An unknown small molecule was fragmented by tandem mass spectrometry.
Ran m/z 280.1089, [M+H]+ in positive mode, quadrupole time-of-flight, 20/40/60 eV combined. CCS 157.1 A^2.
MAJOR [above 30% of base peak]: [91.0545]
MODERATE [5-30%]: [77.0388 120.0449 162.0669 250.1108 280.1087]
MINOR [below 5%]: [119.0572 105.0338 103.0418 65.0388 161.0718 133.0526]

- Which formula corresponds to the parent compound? C16H13N3O2
- Any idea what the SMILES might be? N(C(=O)Cc1ccccc1)c1nonc1-c1ccccc1
